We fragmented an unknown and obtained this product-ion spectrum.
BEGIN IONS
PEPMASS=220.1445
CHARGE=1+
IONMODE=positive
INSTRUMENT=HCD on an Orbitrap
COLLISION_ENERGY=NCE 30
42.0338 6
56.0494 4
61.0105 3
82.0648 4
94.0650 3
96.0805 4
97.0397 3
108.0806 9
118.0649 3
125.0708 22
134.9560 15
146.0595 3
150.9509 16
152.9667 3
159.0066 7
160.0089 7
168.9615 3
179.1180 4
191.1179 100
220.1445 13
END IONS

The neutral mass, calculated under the [M+H-H2O]+ assumption, is 220.1445 + 17.0033 = 237.1478 Da.
The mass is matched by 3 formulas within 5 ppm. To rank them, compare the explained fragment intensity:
C12H19N3O2 +0.3 ppm, 75%
C9H20FN3O3 -4.6 ppm, 10%
Result: C12H19N3O2 explains the most MS/MS signal at +0.3 ppm, RDBE 5.
Main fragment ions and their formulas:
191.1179 C11H15N2O+, loss of CH3N
125.0708 C6H9N2O+, loss of C6H9N
108.0806 C7H10N+, loss of C5H8N2O
96.0805 C6H10N+, loss of C6H8N2O
82.0648 C5H8N+, loss of C7H10N2O
56.0494 C3H6N+, loss of C9H12N2O
42.0338 C2H4N+, loss of C10H14N2O
These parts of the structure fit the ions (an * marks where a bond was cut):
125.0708 *c1cn(CC)nc1C(*)O
96.0805 *CC1(*)CCNCC1
82.0648 *C1(*)CCNCC1
Structure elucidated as CCn1cc2c(n1)C(O)CC1(CCNCC1)O2; its formula is C12H19N3O2.
